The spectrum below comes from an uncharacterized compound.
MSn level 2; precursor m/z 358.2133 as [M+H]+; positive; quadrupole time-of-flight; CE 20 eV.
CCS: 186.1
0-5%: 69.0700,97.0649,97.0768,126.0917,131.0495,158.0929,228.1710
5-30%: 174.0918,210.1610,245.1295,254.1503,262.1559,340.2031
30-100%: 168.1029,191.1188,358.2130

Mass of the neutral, [M+H]+ basis: 358.2133 - 1.0073 = 357.2060 Da
Searched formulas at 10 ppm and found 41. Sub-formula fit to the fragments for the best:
C13H27N9OS +0.3 ppm, 99%
C20H27N3O3 +2.2 ppm, 100%
C10H28FN9O2S -2.9 ppm, 93%
C14H28N7O2P +5.1 ppm, 95%
C13H24FN9O2 +6.5 ppm, 100%
Tied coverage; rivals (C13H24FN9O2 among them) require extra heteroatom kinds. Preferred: C20H27N3O3, +2.2 ppm, RDBE 9.
Going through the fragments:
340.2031 C20H26N3O2+, loss of water (H2O)
262.1559 C14H20N3O2+, loss of C6H8O
254.1503 C12H20N3O3+, loss of C8H8
245.1295 C14H17N2O2+, loss of C6H11NO
210.1610 C11H20N3O+, loss of C9H8O2
191.1188 C11H15N2O+, loss of C9H13NO2
174.0918 C11H12NO+, loss of C9H16N2O2
168.1029 C9H14NO2+, loss of C11H14N2O
97.0649 C6H9O+, loss of C14H19N3O2
Substructure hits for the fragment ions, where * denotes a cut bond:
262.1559 *NCCC(=O)N1CCNC(=O)CC1c1ccccc1
254.1503 *C(=O)NCCN(*)C(=O)CCNC(=O)C1CCCC1
245.1295 *CCC(=O)N1CCNC(=O)CC1c1ccccc1
191.1188 *N1CCNC(=O)CC1c1ccccc1
What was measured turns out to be O=C1CC(c2ccccc2)N(C(=O)CCNC(=O)C2CCCC2)CCN1, i.e. C20H27N3O3.
Stereochemistry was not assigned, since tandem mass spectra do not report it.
